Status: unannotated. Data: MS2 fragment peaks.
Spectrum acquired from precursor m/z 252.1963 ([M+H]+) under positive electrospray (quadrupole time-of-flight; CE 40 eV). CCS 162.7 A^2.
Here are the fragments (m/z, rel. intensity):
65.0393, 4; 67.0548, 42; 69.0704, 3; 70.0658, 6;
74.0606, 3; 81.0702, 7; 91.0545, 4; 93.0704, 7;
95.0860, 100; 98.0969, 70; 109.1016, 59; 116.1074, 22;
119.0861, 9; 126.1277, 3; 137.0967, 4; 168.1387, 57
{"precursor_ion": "C15H26NO2+", "formula": "C15H25NO2", "smiles": "CN(C(=O)CC1CC2CCC1C2)C1(CO)CCC1"}
